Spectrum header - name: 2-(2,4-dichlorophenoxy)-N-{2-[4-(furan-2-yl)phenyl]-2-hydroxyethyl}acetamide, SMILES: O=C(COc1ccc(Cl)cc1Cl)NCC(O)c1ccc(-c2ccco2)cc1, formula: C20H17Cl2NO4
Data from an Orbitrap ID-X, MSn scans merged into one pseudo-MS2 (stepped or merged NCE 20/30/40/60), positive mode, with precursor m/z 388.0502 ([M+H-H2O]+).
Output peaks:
115.0541 (73), 141.0697 (100), 165.0699 (36), 169.0647 (64), 183.0804 (48), 186.0912 (40), 227.0940 (45), 388.0492 (36)
